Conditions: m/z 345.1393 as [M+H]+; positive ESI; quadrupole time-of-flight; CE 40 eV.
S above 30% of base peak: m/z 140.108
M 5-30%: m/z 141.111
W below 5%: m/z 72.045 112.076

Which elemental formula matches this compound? C17H20N4O2S. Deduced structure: O=C(Nc1ccccc1)c1nnc(CN2CCOCC23CCC3)s1.
